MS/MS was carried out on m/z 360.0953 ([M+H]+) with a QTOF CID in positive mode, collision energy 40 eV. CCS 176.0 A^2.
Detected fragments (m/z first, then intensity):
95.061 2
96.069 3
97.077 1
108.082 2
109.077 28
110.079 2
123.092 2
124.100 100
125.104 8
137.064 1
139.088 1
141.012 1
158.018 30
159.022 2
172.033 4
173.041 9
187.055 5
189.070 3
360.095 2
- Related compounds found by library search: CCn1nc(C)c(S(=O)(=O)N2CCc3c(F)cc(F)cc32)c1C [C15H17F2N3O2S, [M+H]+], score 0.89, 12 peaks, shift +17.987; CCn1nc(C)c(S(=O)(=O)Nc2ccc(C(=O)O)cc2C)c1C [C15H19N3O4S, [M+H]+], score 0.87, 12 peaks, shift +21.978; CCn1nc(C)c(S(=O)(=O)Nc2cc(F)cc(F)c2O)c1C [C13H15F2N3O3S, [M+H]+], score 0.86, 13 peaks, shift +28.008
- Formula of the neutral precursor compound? C15H19ClFN3O2S
- Report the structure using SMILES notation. CCN(c1ccc(Cl)cc1F)S(=O)(=O)c1c(C)nn(CC)c1C
